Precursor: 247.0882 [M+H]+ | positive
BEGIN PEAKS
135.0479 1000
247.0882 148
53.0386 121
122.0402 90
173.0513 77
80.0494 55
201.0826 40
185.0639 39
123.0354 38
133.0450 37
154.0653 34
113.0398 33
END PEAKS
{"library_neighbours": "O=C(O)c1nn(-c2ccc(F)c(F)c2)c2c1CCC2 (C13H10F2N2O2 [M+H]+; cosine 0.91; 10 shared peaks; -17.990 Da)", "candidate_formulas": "C5H13ClF2N6O (+0.7 ppm), C6H11FN8S (-0.9 ppm), C15H15ClO (-0.9 ppm), C13H11FN2O2 (+1.9 ppm), C11H16FO3P (-4.8 ppm); 10 CHNOPSFCl formulas within 5 ppm", "formula": "C13H11FN2O2", "precursor_ion": "C13H12FN2O2+", "fragments": "201.0826 C12H10FN2+, 185.0639 C12H8FN+, 173.0513 C10H6FN2+", "smiles": "O=C(O)c1nn(-c2ccccc2F)c2c1CCC2", "name": "1-(2-fluorophenyl)-1H,4H,5H,6H-cyclopenta[c]pyrazole-3-carboxylic acid", "instrument": "Orbitrap ID-X", "collision_energy": "NCE 60"}
